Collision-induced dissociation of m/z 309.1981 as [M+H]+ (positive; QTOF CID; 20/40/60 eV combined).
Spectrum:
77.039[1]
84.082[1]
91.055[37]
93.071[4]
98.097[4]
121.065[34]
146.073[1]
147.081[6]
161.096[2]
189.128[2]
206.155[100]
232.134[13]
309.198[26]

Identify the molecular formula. C17H25FN2O2. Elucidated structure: COc1ccccc1CC1CCN(C(=O)NCCCF)CC1.
